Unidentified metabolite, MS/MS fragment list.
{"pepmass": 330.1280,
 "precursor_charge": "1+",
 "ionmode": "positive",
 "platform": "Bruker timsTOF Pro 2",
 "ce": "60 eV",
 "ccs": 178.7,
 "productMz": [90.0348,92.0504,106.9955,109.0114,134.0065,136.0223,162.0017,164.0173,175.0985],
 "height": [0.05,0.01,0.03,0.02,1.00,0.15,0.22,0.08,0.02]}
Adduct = [M+H]+
Formula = C17H19N3O2S
Smiles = CN1CCC2(CCN(C(=O)c3cnc4ccsc4c3)CC2)C1=O
